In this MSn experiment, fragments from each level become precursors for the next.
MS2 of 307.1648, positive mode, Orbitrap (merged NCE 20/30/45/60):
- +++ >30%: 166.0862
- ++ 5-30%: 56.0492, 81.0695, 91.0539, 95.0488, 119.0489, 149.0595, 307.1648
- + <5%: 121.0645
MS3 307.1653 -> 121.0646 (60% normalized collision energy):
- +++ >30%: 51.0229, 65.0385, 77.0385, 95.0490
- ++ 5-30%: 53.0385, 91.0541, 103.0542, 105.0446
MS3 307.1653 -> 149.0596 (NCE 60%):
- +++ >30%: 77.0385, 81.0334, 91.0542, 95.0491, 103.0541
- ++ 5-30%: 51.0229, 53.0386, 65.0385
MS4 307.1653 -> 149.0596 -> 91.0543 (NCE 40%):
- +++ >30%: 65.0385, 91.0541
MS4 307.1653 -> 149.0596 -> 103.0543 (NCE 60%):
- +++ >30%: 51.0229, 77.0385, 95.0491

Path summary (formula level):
C16H23N2O4+ -(C8H14N2O3)-> C8H9O+
C16H23N2O4+ -(C7H14N2O2)-> C9H9O2+ -(C2H2O2)-> C7H7+
C16H23N2O4+ -(C7H14N2O2)-> C9H9O2+ -(CH2O2)-> C8H7+
In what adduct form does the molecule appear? [M+H]+. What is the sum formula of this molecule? C16H22N2O4. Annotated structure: O=C(NCC1COc2ccccc2O1)NC1CCC(O)CC1.
